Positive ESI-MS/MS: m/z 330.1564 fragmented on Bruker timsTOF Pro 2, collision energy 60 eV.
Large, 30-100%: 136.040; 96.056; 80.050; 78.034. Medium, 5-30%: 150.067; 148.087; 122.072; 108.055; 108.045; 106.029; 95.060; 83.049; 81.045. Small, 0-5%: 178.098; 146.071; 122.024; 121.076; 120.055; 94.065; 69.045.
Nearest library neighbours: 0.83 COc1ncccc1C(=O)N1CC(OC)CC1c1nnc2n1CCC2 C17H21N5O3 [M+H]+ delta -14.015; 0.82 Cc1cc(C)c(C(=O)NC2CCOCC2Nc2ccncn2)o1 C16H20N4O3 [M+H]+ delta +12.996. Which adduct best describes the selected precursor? [M+H]+. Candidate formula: C16H19N5O3. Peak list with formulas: 136.040 C7H6NO2+, 96.056 C4H6N3+, 78.034 C5H4N+. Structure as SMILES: COc1ncccc1C(=O)NC1CCOCC1Nc1ccncn1.
